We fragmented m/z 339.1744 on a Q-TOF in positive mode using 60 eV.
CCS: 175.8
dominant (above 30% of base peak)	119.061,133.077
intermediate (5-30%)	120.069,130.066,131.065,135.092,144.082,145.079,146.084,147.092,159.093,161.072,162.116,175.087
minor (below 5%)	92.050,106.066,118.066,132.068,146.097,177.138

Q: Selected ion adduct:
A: [M+H]+
Q: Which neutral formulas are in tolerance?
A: C14H27FN2O4S (-1.3 ppm), C17H26N2O3S (+2.1 ppm), C15H28FO5P (+3.8 ppm), C14H25ClF2N4O (-4.1 ppm), C13H26N2O8 (-5.3 ppm); 44 CHNOPSFCl formulas within 10 ppm
Q: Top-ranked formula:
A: C17H26N2O3S
Q: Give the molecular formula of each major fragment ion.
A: 175.087 C10H11N2O+, 162.116 C10H14N2+, 147.092 C9H11N2+, 144.082 C10H10N+, 135.092 C8H11N2+, 133.077 C8H9N2+, 120.069 C7H8N2+, 119.061 C7H7N2+
Q: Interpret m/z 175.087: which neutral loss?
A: C7H16O2S
Q: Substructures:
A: amide, sulfone, aniline nitrogen, benzene ring
Q: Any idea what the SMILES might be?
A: CC(C)CS(=O)(=O)CC(=O)N1CC(C)CN(C)c2ccccc21
